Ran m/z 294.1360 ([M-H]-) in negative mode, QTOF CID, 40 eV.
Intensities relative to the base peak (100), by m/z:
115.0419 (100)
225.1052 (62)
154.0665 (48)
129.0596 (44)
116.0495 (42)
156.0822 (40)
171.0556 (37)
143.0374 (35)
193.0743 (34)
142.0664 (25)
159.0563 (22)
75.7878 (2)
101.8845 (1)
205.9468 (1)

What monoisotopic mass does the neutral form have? 295.1433. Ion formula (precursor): C16H16N5O-. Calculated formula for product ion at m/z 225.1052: C14H13N2O-. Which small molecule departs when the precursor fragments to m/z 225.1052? C2H3N3. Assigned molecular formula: C16H17N5O. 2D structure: c1ccc(C(=O)N2CCCC2Cn2ccnn2)c2cc[nH]c12. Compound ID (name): 4-[(2S)-2-[(1H-1,2,3-triazol-1-yl)methyl]pyrrolidine-1-carbonyl]-1H-indole.
